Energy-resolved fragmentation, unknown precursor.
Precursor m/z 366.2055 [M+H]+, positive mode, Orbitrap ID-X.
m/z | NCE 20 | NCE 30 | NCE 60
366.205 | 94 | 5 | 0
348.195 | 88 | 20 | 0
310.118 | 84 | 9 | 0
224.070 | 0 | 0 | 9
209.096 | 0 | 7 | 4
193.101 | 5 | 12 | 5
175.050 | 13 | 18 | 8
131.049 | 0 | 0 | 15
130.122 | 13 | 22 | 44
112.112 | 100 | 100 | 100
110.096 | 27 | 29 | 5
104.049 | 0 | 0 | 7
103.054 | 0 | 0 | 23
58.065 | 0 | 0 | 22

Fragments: 348.195 C23H26NO2+; 193.101 C15H13+; 131.049 C9H7O+; 130.122 C7H16NO+; 112.112 C7H14N+; 110.096 C7H12N+; 103.054 C8H7+; 58.065 C3H8N+
Formula: C23H27NO3
Smiles: CN1CCCCC1COC(=O)C1(O)c2ccccc2CCc2ccccc21
